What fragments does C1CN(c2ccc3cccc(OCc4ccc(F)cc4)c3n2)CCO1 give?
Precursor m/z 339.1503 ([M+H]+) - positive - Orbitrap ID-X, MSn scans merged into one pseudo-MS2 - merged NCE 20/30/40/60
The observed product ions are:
strong (>30%): 109.0446 [C7H6F+] 339.1503 [C20H20FN2O2+] 83.0290 229.0971 [C13H13N2O2+]
medium (5-30%): 199.0865 [C12H11N2O+] 57.0134 230.1049 [C13H14N2O2+] 185.0709 [C11H9N2O+] 63.0228 173.0709 [C10H9N2O+] 59.0291 156.0681 [C10H8N2+]
weak (<5%): 172.0756 162.0548 116.0494 [C8H6N+] 89.0385 [C7H5+]
